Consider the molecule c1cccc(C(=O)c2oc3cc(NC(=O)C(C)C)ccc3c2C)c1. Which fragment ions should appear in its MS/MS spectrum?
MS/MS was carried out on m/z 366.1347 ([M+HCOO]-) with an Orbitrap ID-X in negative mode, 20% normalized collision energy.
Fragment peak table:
[44.998] 24;
[61.988] 8;
[320.129] 100 C20H18NO3-
